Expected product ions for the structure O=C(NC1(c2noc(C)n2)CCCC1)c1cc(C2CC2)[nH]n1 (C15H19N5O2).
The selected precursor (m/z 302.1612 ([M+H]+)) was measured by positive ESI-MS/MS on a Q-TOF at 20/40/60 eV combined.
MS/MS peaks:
strong (>30%): 135.056 [C7H7N2O+] 152.083 [C7H10N3O+]
medium (5-30%): 77.039 84.081 [C5H10N+] 109.077 [C6H9N2+] 151.087 [C8H11N2O+] 218.130 [C12H16N3O+] 302.162 [C15H20N5O2+]
Ion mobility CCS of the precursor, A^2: 172.3
